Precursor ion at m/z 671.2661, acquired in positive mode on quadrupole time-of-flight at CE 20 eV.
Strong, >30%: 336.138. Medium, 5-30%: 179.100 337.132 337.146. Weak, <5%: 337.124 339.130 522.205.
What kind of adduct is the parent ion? [2M+H]+
Chemical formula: C16H21N3O3S
